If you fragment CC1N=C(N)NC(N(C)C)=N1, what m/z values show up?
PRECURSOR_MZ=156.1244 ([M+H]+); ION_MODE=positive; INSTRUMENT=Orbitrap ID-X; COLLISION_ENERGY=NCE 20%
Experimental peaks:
44.049 [8] [C2H6N+]
71.060 [3] [C3H7N2+]
72.081 [8]
86.071 [17] [C3H8N3+]
88.087 [3] [C3H10N3+]
113.082 [30] [C4H9N4+]
139.098 [2] [C6H11N4+]
156.124 [100] [C6H14N5+]
